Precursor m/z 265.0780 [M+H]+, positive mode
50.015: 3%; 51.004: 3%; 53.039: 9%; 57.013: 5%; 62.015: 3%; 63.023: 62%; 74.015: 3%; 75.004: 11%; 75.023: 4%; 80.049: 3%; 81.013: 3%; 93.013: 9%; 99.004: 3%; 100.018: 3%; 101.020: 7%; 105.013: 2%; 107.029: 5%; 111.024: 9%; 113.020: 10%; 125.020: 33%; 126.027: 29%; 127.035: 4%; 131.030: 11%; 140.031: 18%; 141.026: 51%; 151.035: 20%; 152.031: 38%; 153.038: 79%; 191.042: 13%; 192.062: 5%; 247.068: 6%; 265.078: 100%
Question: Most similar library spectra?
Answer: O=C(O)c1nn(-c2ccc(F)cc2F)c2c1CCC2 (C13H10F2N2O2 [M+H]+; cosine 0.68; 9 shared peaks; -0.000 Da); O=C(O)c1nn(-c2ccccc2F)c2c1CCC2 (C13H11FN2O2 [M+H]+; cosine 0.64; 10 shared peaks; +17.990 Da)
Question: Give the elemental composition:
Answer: C13H10F2N2O2
Question: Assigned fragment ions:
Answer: 247.068 C13H9F2N2O+, 191.042 C10H5F2N2+, 113.020 C6H3F2+, 93.013 C6H2F+, 75.023 C6H3+
Question: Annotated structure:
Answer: O=C(O)c1nn(-c2cccc(F)c2F)c2c1CCC2
Question: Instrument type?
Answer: Orbitrap ID-X, MSn scans merged into one pseudo-MS2
Question: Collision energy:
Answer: merged NCE 20/40/60
